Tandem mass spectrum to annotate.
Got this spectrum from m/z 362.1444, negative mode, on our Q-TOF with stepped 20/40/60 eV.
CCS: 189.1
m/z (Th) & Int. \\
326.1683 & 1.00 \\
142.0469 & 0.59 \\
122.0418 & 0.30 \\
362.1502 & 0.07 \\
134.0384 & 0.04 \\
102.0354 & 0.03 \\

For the [M+Cl]- case the neutral comes to 362.1444 - 34.9694 = 327.1750 Da.
Searched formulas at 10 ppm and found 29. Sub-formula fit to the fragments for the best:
C16H23F2N3O2 -2.6 ppm, 100%
C12H19F2N9 +5.7 ppm, 100%
C14H25N5O2S +6.4 ppm, 100%
Equal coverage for C16H23F2N3O2 and C12H19F2N9 in the MS/MS; the formula we report is C16H23F2N3O2 (-2.6 ppm, RDBE 6).
Main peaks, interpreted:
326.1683 C16H22F2N3O2-, loss of hydrogen chloride (ClH)
142.0469 C7H6F2N-, loss of C9H17ClN2O2
Pieces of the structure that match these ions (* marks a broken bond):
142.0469 *c1ccc(C(C)(F)F)nc1
Correct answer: CCC1CN(CCNC(=O)c2ccc(C(C)(F)F)nc2)CCO1 with formula C16H23F2N3O2
